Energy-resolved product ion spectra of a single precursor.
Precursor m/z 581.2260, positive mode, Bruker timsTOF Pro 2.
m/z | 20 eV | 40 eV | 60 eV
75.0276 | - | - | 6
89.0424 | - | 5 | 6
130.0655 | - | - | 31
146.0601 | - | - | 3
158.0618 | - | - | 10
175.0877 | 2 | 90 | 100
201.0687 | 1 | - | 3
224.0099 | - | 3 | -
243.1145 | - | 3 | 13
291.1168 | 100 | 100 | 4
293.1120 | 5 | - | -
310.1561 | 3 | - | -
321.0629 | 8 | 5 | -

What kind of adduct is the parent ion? [2M+H]+. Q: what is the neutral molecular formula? C15H18N2O2S. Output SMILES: CSC(C)CC(=O)NCc1cc(=O)[nH]c2ccccc12.
